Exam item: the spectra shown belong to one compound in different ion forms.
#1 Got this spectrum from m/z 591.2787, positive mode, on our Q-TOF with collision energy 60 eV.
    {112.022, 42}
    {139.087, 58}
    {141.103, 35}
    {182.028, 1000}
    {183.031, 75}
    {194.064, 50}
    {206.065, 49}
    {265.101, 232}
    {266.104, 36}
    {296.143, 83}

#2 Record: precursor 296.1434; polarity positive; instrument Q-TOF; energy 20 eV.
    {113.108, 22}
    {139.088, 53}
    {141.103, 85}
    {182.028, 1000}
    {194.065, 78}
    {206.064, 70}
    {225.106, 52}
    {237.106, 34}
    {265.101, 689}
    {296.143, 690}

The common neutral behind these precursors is 295.1357 from 591.2787 as [2M+H]+; 295.1361 from 296.1434 as [M+H]+.
Which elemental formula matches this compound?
C14H21N3O2S
Key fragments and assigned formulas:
from the [M+H]+ precursor, 265.101 C13H17N2O2S+, 206.064 C11H12NOS+, 194.065 C10H12NOS+, 182.028 C8H8NO2S+, 141.103 C7H13N2O+
SMILES:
N(C)C1CCCN(C(=O)c2ccc(CNC(C)=O)s2)C1
